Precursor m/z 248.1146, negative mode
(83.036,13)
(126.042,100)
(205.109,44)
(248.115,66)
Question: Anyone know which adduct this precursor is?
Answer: [M-H]-
Question: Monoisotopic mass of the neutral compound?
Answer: 249.1226
Question: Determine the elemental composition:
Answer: C11H15N5O2
Question: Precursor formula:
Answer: C11H14N5O2-
Question: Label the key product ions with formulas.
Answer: 205.109 C10H13N4O-, 126.042 C3H4N5O-, 83.036 C2H3N4-
Question: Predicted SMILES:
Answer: NC(=O)c1[nH]nnc1NC(=O)CC1=CCCCC1
Question: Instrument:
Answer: Bruker timsTOF Pro 2
Question: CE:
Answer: 20 eV
Question: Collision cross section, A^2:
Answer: 168.7
